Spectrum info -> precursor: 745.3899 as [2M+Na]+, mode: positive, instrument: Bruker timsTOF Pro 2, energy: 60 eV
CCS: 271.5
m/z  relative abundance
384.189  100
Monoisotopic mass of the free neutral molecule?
361.2002
Give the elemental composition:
C19H27N3O4
Give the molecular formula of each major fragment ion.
384.189 C19H27N3NaO4+
